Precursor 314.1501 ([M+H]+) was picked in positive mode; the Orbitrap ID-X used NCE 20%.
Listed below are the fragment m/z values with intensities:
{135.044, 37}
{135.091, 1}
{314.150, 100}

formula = C17H19N3O3
fragments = 135.044 C8H7O2+
diagnostic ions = 135.044 = methylenedioxybenzyl or methoxybenzoyl
smiles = Cc1nc2c([nH]1)CC(C(=O)NCc1ccc3c(c1)OCO3)CC2
